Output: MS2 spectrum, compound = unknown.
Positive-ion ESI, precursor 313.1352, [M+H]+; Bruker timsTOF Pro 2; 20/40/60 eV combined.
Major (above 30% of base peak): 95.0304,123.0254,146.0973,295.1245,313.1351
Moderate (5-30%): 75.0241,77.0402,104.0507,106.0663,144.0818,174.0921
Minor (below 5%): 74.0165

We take [M+H]+, so the intact neutral weighs 313.1352 - 1.0073 = 312.1279 Da.
Neutral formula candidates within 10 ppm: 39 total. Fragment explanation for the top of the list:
C18H17FN2O2 +1.7 ppm, 100%
C15H18F2N2O3 -2.0 ppm, 100%
C8H15F3N8O2 +2.9 ppm, 100%
C18H17FN2O2 and C15H18F2N2O3 explain the fragments about equally well. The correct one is C18H17FN2O2 (+1.7 ppm, RDBE 11).
Major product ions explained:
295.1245 C18H16FN2O+, loss of water (H2O)
123.0254 C7H4FO+, loss of C11H14N2O
95.0304 C6H4F+, loss of C12H14N2O2
Assigned: 3-fluoro-N-(2-oxo-1-phenylpiperidin-3-yl)benzamide / C18H17FN2O2 / O=C(NC1CCCN(c2ccccc2)C1=O)c1cccc(F)c1
